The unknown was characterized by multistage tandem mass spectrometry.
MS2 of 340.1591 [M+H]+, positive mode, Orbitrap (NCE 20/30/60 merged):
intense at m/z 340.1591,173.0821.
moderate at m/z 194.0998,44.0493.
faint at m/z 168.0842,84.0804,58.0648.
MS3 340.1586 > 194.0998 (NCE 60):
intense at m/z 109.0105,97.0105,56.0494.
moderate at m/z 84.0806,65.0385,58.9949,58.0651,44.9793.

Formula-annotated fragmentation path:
C18H22N5S+ -(C7H6N4)-> C11H16NS+
{"formula": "C18H21N5S", "smiles": "c1csc(C2CCN(CCNc3ncnc4cnccc34)CC2)c1"}
